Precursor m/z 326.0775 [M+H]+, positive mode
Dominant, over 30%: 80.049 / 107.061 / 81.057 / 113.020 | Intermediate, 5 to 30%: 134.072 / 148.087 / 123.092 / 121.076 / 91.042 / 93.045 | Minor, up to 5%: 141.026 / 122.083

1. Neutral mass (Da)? 325.0697
2. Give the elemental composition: C14H13F2N3O2S
3. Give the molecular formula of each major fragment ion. 148.087 C8H10N3+; 134.072 C7H8N3+; 122.083 C7H10N2+; 121.076 C7H9N2+; 113.020 C6H3F2+; 107.061 C6H7N2+; 93.045 C5H5N2+; 91.042 C6H5N+
4. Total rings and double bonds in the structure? 9
5. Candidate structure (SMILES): c1(NS(=O)(=O)c2cc(F)ccc2F)cc(C2CC2)nc(C)n1
6. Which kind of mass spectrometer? Bruker timsTOF Pro 2
7. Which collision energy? 60 eV
8. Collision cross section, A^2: 171.8
